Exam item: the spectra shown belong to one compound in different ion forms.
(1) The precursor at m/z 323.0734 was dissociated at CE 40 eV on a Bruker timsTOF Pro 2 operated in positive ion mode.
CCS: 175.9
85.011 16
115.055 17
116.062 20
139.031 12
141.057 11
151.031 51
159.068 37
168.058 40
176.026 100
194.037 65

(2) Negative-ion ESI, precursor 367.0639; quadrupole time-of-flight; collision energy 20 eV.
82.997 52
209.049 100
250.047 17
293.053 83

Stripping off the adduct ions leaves 322.0661 from 323.0734 as [M+H]+; 322.0657 from 367.0639 as [M+HCOO]-.
1. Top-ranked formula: C14H15ClN4OS
2. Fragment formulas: from the [M+HCOO]- precursor, 209.049 C10H10ClN2O-
3. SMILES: CC(NC(=O)N1CCc2cc(Cl)ccc2C1)c1csnn1
